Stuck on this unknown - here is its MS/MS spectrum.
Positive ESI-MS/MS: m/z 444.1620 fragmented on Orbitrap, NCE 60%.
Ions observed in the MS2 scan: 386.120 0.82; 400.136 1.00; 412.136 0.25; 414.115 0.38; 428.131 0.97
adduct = [M]+
precursor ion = C27H23FNO4+
fragments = 428.131 C26H19FNO4+, 414.115 C25H17FNO4+, 412.136 C26H19FNO3+, 400.136 C25H19FNO3+, 386.120 C24H17FNO3+
formula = C27H23FNO4+
smiles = COc1ccc2c(Cc3ccccc3F)c3[n+](cc2c1OC)CCc1cc2c(cc1-3)OCO2
